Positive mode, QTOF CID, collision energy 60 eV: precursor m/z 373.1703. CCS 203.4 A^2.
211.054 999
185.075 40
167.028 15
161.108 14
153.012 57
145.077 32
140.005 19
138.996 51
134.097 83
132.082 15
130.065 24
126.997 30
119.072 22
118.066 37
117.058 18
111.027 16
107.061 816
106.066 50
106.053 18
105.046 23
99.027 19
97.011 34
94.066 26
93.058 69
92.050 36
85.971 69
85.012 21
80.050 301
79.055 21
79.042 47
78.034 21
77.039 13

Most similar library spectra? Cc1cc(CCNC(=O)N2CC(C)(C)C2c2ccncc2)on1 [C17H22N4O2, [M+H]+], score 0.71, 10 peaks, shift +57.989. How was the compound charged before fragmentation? [M+H]+. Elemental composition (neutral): C19H24N4O2S. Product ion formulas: 153.012 C6H5N2OS+, 134.097 C9H12N+, 107.061 C6H7N2+, 93.058 C6H7N+, 80.050 C5H6N+. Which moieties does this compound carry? urea; pyridine; thiazole. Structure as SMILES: CC1(C)CN(C(=O)Nc2ncc(C3CCOCC3)s2)C1c1ccncc1.
